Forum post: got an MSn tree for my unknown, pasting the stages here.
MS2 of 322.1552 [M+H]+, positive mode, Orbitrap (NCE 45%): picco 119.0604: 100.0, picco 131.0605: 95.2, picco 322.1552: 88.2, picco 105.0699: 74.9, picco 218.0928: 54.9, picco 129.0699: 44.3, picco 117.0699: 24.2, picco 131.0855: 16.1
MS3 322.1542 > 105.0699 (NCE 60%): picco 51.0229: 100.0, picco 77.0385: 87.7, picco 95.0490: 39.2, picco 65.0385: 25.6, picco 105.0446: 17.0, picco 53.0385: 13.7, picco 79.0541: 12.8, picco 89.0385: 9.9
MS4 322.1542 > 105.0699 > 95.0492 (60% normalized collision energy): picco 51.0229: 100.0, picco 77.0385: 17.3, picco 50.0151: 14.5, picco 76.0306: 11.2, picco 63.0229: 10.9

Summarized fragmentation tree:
C19H20N3O2+ -(C11H11N3O2)-> C8H9+
FORMULA	C19H19N3O2
SMILES	O=C(Cn1cnc2ccccc21)NCC1Cc2ccccc2CO1
